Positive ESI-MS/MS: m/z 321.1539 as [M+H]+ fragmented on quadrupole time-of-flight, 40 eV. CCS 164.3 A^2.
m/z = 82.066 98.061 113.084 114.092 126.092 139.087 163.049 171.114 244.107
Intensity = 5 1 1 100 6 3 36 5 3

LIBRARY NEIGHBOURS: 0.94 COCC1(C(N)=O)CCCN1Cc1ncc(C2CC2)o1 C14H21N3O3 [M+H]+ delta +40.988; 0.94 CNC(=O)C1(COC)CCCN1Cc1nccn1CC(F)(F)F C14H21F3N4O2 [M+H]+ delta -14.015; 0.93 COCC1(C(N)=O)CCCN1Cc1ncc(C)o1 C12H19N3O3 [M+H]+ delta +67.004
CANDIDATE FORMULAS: C13H19F3N4O2 (+1.9 ppm), C10H21ClN8O2 (-3.0 ppm), C11H24F3N2O3P (-3.2 ppm), C12H23F3O6 (+6.1 ppm); 35 CHNOPSFCl formulas within 10 ppm
FORMULA: C13H19F3N4O2
FRAGMENTS: 171.114 C8H15N2O2+; 163.049 C6H6F3N2+; 126.092 C7H12NO+; 114.092 C6H12NO+; 82.066 C5H8N+
SMILES: COCC1(C(N)=O)CCCN1Cc1nccn1CC(F)(F)F
